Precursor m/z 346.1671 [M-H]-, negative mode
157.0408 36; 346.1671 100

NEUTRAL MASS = 347.1746
CANDIDATE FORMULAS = C12H22F5N5O (-0.2 ppm), C20H21N5O (-0.7 ppm), C12H25N7O3S (+1.2 ppm), C17H22FN5O2 (-4.0 ppm); 20 CHNOPSFCl formulas within 5 ppm
FORMULA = C20H21N5O
FRAGMENTS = 157.0408 C9H5N2O-
RDBE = 13
GROUPS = amide, benzene ring, pyridine, pyrrolidine, pyrazole
SMILES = O=C(Cc1[nH]nc2ccccc12)N1Cc2ncccc2N2CCCC2C1
INSTRUMENT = Orbitrap ID-X
COLLISION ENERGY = NCE 20
